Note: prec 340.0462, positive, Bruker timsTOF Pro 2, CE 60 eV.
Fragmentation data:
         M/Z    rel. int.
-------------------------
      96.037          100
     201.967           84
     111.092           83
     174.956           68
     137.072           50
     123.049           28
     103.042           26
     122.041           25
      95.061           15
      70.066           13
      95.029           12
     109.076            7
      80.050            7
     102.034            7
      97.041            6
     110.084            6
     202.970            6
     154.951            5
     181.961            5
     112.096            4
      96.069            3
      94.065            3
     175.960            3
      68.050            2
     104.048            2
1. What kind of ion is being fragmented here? [M+H]+
2. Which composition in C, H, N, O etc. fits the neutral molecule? C14H15BrFN3O
3. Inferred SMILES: Cc1nn(C)c(C)c1C(=O)Nc1ccc(Br)c(C)c1F
4. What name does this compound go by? N-(4-bromo-2-fluoro-3-methylphenyl)-1,3,5-trimethyl-1H-pyrazole-4-carboxamide
